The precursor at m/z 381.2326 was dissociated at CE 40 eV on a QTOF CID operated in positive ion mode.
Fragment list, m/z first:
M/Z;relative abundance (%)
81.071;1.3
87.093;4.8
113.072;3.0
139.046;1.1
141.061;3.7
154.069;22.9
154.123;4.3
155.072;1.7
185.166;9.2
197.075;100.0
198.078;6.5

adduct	[M+H]+
formula	C19H32N4O2S
smiles	CCc1nc(CCNC(=O)N2CCN(C)C3(CCOCC3)CC2)sc1C
